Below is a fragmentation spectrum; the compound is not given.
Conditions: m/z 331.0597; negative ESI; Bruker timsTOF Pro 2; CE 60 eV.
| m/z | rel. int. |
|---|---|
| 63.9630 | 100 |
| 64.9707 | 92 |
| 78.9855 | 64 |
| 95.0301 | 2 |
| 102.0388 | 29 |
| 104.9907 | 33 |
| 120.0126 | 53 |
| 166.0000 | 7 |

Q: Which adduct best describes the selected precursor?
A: [M-H]-
Q: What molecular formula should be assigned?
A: C13H17FN2O3S2
Q: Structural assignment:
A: N1(S(=O)(=O)CCNC(=O)c2ccc(F)cc2)CCSCC1
